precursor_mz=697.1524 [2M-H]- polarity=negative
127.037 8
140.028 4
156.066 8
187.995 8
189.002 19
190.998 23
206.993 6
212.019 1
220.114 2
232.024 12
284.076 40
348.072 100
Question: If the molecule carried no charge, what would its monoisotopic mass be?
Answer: 349.0796
Question: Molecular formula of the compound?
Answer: C14H17F2NO5S
Question: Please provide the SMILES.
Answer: Cc1cc(F)c(S(=O)(=O)N2CC(C)(C)OCC2C(=O)O)cc1F
Question: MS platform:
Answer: Bruker timsTOF Pro 2
Question: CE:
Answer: 40 eV
Question: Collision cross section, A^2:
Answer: 232.4
